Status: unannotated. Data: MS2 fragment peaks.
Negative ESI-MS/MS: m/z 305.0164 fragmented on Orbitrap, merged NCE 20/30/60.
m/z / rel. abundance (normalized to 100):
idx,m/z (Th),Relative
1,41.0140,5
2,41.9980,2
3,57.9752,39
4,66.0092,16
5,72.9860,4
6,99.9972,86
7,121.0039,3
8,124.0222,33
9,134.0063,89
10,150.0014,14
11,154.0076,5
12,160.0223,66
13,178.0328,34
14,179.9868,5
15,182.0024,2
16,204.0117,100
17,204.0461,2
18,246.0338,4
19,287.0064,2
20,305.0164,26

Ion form [M-H]-; neutral M computed as 305.0164 + 1.0073 = 306.0237.
42 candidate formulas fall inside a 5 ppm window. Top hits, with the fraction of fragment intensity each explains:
C9H8F2N4O4S +0.8 ppm, 98%
C6H13Cl2FN6OS +1.3 ppm, 94%
C8H10ClF3N2O5 +2.1 ppm, 79%
C12H10N4O2S2 -2.7 ppm, 98%
C12H7FN4O3S +4.5 ppm, 91%
Candidate C12H10N4O2S2 preferred (-2.7 ppm, RDBE 10); candidates such as C9H8F2N4O4S achieve the same coverage only with more heteroatom kinds.
Breaking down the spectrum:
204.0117 C10H6NO2S-, loss of C2H3N3S
160.0223 C9H6NS-, loss of C3H3N3O2S
134.0063 C7H4NS-, loss of C5H5N3O2S
99.9972 C2H2N3S-, loss of C10H7NO2S
57.9752 CNS-, loss of C11H9N3O2S
Substructures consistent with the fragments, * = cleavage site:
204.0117 *C(=O)CC1Sc2ccccc2NC1=O
99.9972 *Nc1nncs1
Conclusion: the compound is O=C(CC1Sc2ccccc2NC1=O)Nc1nncs1, formula C12H10N4O2S2.
